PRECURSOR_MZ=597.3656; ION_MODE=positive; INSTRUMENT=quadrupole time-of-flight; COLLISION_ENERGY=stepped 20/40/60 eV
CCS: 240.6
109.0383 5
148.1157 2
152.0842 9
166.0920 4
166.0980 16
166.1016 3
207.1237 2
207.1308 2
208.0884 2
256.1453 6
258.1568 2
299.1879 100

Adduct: [2M+H]+
Formula: C17H22N4O
Precursor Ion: C34H45N8O2+
Groups: amide; tertiary amine; benzene ring; piperazine; pyrazole
Smiles: Cc1cc(C(=O)N2CCN(C)C(Cc3ccccc3)C2)n[nH]1
